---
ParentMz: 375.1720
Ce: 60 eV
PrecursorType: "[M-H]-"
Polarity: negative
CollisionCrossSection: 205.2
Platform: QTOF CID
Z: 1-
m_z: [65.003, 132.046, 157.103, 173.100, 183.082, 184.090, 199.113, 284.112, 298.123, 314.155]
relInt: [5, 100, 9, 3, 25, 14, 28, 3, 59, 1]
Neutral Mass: 376.1787
Candidate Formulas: C20H25FN2O4 (-1.5 ppm), C23H24N2O3 (+1.6 ppm), C14H31Cl2FN4O2 (-4.1 ppm); 81 CHNOPSFCl formulas within 10 ppm
Formula: C23H24N2O3
Fragments: 298.123 C21H16NO-, 199.113 C14H15O-, 184.090 C13H12O-, 183.082 C13H11O-, 157.103 C12H13-, 132.046 C8H6NO-, 65.003 C4HO-
Smiles: CC(C)(C)c1ccc(-c2ccc(C(=O)Nc3ccccc3CC(N)=O)o2)cc1
